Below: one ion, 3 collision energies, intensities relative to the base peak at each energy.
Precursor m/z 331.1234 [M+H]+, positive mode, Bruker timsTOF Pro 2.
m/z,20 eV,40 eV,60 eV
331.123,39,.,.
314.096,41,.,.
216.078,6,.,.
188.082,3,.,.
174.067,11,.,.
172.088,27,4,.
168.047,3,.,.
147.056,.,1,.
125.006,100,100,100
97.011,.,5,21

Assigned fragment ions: 314.096 C16H16N3O2S+; 174.067 C9H8N3O+; 172.088 C10H10N3+; 125.006 C6H5OS+; 97.011 C5H5S+
Give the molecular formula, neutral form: C16H18N4O2S
Resolved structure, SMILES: Cc1ccsc1C(=O)N1CCN(c2ncccc2C(N)=O)CC1
